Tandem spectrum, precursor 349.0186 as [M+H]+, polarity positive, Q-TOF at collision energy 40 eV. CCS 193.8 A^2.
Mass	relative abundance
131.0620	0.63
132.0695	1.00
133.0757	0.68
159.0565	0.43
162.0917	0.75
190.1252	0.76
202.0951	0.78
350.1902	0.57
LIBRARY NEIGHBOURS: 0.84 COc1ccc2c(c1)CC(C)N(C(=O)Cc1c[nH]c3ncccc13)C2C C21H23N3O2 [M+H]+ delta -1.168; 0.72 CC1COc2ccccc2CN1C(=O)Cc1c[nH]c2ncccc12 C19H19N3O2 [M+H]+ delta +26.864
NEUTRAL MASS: 348.0110
FORMULA: C15H13BrN2O3
FRAGMENTS: 133.0757 C8H9N2+; 132.0695 C8H8N2+; 131.0620 C8H7N2+
SMILES: O=C(NCC1COc2ccccc2O1)c1ccncc1Br
